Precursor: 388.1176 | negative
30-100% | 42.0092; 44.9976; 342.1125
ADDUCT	[M+HCOO]-
NEUTRAL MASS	343.1200
FORMULA	C17H18ClN5O
FRAGMENTS	342.1125 C17H17ClN5O-
SMILES	CCn1nnnc1NCc1cc(Cl)ccc1OCc1ccccc1
INSTRUMENT	Orbitrap ID-X
COLLISION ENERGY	20% (normalized)
